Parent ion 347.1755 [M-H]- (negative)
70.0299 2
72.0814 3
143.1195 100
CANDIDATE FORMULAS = C17H25ClN6 (-0.4 ppm), C14H28N4O4S (-1.0 ppm), C19H28ClF3 (-1.1 ppm), C12H27F3N4O2S (+6.0 ppm); 38 CHNOPSFCl formulas within 10 ppm
FORMULA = C14H28N4O4S
SMILES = CCC(C)NC(=O)C(C)NC(=O)NC1CCN(S(C)(=O)=O)CC1
INSTRUMENT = Bruker timsTOF Pro 2
COLLISION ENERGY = 40 eV
CCS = 179.8
